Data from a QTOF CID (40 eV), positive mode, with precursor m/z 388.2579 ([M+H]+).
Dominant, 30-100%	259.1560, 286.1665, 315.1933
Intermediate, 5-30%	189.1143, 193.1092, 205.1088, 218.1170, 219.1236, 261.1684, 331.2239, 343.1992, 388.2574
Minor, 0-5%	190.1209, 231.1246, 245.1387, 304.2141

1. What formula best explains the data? C18H29N9O
2. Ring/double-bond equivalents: 9
3. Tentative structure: CN(C)CC1CC(O)CN1c1cc(N2CCC(c3nnnn3C)CC2)ncn1
